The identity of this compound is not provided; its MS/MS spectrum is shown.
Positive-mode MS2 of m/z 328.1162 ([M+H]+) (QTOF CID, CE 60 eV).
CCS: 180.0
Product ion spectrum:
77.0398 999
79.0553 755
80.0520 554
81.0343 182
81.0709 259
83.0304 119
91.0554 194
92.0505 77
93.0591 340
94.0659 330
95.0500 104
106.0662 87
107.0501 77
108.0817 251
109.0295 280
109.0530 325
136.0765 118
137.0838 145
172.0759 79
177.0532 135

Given [M+H]+, one obtains M = 328.1162 - 1.0073 = 327.1089 Da.
Mass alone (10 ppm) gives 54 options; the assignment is C16H16F3NO3, error +2.1 ppm, RDBE 8.
Peak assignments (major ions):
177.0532 C8H8F3O+, loss of C8H9NO2
172.0759 C11H10NO+, loss of C5H7F3O2
137.0838 C8H11NO+, loss of C8H6F3O2
83.0304 C2H5F2O+, loss of C14H12FNO2
81.0709 C6H9+, loss of C10H8F3NO3
Portions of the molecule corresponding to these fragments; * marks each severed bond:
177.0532 *c1ccc(OCC(F)(F)F)cc1
137.0838 *Cc1noc2c1CCCC2
Record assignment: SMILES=FC(F)(F)COc1ccc(OCc2noc3c2CCCC3)cc1; formula=C16H16F3NO3
